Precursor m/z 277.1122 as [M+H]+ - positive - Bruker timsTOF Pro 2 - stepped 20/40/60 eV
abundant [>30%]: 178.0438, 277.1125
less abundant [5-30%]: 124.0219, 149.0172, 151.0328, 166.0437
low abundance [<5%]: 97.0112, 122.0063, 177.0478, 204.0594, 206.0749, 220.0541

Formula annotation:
C13H16N4OS
How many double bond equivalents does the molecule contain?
8
Predicted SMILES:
CCNC(=O)C1CN(c2ncnc3c(C)csc23)C1
Identity:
N-ethyl-1-{7-methylthieno[3,2-d]pyrimidin-4-yl}azetidine-3-carboxamide
